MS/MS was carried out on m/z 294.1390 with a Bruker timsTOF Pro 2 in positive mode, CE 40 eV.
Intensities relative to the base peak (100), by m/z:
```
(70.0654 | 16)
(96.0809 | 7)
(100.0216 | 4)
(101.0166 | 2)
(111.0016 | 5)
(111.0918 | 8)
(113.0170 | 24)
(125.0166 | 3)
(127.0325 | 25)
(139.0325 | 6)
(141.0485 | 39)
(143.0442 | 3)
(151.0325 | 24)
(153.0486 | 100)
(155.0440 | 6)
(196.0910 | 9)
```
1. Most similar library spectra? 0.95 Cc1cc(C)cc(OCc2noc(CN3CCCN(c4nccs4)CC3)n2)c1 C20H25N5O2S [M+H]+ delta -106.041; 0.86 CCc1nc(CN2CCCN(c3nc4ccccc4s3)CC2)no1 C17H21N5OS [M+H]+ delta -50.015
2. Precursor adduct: [M+H]+
3. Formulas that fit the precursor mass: C13H19N5OS (+2.4 ppm), C14H20N3O2P (+8.2 ppm), C10H23N5OS2 (-9.1 ppm); 22 CHNOPSFCl formulas within 10 ppm
4. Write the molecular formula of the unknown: C13H19N5OS
5. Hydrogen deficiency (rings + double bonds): 7
6. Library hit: 1-[(5-ethyl-1,2,4-oxadiazol-3-yl)methyl]-4-(1,3-thiazol-2-yl)-1,4-diazepane
7. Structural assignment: CCc1nc(CN2CCCN(c3nccs3)CC2)no1
